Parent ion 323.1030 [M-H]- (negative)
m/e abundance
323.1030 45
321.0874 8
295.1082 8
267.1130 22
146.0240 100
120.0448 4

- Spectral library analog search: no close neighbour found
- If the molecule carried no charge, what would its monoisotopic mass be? 324.1110
- Formulas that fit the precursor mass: C14H20F3O3P (+0.2 ppm), C18H16N2O4 (-2.3 ppm), C12H21ClF4O3 (-3.9 ppm); 31 CHNOPSFCl formulas within 5 ppm
- What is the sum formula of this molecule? C18H16N2O4
- Fragment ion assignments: 295.1082 C17H15N2O3-, 267.1130 C16H15N2O2-, 146.0240 C8H4NO2-, 120.0448 C7H6NO-
- Which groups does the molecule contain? lactam, alcohol, benzene ring
- Resolved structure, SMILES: O=C1c2ccccc2C(O)N1CCN1C(=O)c2ccccc2C1O
- MS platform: Orbitrap ID-X
- Collision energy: NCE 20%
